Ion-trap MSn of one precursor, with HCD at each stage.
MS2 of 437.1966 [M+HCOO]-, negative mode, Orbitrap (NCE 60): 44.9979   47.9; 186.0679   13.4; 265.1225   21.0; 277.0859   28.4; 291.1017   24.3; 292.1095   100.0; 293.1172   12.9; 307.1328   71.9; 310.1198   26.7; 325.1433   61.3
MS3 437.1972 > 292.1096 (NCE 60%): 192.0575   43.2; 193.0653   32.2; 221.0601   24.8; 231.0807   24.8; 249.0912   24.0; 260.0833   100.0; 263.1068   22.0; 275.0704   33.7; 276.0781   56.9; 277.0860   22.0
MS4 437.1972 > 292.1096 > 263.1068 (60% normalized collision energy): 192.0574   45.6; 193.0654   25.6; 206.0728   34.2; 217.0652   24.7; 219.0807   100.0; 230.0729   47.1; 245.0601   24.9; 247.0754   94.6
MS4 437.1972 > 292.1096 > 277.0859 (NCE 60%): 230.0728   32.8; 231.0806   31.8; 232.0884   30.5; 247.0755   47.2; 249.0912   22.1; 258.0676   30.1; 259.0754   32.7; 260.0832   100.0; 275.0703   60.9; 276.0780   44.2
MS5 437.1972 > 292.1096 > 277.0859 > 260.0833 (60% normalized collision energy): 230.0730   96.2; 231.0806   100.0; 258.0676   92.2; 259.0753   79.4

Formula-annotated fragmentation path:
C23H30FO7- -(C4H14FO4)-> C19H16O3- -(CHO)-> C18H15O2-
C23H30FO7- -(C4H14FO4)-> C19H16O3- -(CH3)-> C18H13O3- -(HO)-> C18H12O2-
- Best-fit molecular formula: C22H29FO5
- Any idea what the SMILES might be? CC1CC2C3CCC4=CC(=O)C=CC4(C)C3(F)C(O)CC2(C)C1(O)C(=O)CO
